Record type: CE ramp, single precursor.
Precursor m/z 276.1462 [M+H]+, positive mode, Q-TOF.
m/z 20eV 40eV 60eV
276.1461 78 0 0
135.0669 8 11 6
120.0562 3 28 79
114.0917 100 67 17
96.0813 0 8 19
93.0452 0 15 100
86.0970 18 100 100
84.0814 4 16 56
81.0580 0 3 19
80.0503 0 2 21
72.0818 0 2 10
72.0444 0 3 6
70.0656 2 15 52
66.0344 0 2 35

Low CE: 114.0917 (C6H12NO+) most intense. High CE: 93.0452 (C5H5N2+) most intense.
- Annotate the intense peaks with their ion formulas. 135.0669 C6H7N4+; 120.0562 C6H6N3+; 114.0917 C6H12NO+; 96.0813 C6H10N+; 93.0452 C5H5N2+; 86.0970 C5H12N+; 84.0814 C5H10N+; 81.0580 C5H7N+
- Provide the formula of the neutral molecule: C13H17N5O2
- Proposed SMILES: Cc1cncnc1-c1noc(C2CN(C)CC(C)O2)n1
